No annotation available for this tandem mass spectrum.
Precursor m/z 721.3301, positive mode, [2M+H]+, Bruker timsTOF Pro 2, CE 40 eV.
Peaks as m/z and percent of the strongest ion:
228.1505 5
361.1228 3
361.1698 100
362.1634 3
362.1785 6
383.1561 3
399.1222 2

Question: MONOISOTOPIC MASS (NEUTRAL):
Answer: 360.1620
Question: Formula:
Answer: C18H24N4O2S
Question: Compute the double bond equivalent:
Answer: 9
Question: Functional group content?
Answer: sulfonamide, benzene ring, pyrrolidine
Question: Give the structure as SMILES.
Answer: O=S(=O)(Cc1ccccc1)N1CCCC1c1nnc2n1CCCCC2
Question: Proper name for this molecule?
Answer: 1-phenylmethanesulfonyl-2-{5H,6H,7H,8H,9H-[1,2,4]triazolo[4,3-a]azepin-3-yl}pyrrolidine
